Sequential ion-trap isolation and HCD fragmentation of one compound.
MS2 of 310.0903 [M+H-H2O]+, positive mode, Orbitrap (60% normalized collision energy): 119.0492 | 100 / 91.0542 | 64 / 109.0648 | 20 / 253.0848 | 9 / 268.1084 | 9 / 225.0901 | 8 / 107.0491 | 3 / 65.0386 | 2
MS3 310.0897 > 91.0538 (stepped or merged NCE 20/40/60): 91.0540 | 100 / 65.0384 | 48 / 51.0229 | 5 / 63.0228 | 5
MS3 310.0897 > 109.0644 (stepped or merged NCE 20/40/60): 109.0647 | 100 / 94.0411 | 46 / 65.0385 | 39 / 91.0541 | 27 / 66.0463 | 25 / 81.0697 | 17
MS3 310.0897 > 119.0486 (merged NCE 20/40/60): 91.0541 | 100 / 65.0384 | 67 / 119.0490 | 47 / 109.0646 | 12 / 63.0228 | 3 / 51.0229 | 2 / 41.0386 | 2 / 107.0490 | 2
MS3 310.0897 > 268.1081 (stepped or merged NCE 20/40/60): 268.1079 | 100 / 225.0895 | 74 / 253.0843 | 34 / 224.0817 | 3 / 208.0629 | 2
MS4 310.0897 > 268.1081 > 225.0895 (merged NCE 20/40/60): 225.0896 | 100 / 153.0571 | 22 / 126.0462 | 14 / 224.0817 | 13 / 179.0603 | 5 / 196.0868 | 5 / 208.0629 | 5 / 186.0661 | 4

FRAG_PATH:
C18H16NO2S+ -(C11H9NO2S)-> C7H7+
C18H16NO2S+ -(C10H9NOS)-> C8H7O+
1. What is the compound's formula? C18H17NO3S
2. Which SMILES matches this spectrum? N(CC(O)c1ccc(-c2ccsc2)o1)C(=O)c1ccccc1C
